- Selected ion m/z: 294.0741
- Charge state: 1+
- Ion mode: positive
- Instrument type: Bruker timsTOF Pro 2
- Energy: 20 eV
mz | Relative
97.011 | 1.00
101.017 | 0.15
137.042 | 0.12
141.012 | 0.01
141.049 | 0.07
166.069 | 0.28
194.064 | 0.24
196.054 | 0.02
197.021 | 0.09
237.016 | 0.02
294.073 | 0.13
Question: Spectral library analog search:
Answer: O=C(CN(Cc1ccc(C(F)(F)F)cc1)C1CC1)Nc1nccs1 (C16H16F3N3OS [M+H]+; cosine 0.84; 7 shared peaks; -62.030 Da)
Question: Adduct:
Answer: [M+H]+
Question: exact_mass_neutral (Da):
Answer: 293.0657
Question: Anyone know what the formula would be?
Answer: C13H15N3OS2
Question: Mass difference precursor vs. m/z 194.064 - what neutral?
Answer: C3H4N2S
Question: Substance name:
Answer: 2-{cyclopropyl[(thiophen-3-yl)methyl]amino}-N-(1,3-thiazol-2-yl)acetamide
Question: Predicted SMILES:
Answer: O=C(CN(Cc1ccsc1)C1CC1)Nc1nccs1
